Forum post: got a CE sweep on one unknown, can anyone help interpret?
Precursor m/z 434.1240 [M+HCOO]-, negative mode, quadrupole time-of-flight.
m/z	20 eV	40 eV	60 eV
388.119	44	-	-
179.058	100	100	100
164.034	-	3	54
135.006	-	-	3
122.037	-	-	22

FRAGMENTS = 388.119 C18H19ClN5O3-, 179.058 C7H7N4O2-
FORMULA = C18H20ClN5O3
NAME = N-[(3-chlorophenyl)methyl]-4-(1,3-dimethyl-2,6-dioxo-2,3,6,7-tetrahydro-1H-purin-7-yl)butanamide
SMILES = C(CC(=O)NCc1cccc(Cl)c1)Cn1cnc2c1c(=O)n(C)c(=O)n2C
